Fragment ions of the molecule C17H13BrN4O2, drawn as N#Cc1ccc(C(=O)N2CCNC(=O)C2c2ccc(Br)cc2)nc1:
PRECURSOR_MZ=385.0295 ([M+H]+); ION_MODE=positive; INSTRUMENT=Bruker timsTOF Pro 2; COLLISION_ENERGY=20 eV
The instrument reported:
mz,intensity
131.0240,79
160.0516,133
171.0666,306
172.0510,149
173.0829,554
174.0665,999
183.9751,36
189.0776,221
229.0736,143
357.0352,867
385.0299,125
